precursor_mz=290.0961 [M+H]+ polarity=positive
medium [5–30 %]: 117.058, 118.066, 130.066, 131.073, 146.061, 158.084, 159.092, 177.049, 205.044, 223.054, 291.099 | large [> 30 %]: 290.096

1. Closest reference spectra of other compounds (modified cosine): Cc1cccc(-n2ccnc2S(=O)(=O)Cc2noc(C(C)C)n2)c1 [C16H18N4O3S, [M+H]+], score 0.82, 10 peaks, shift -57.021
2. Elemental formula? C14H15N3O2S
3. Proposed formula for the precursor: C14H16N3O2S+
4. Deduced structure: Cc1cccc(-n2ccnc2S(=O)(=O)CCCC#N)c1
5. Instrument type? Bruker timsTOF Pro 2
6. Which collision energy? stepped 20/40/60 eV
7. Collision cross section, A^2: 158.4
